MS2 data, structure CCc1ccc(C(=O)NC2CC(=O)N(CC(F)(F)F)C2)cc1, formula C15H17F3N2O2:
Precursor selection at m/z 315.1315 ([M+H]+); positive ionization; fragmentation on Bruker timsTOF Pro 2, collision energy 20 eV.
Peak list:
ms2 = [(107.0866, 0.04), (133.0655, 0.10), (150.0921, 0.86), (166.0482, 1.00), (315.1322, 0.07)]
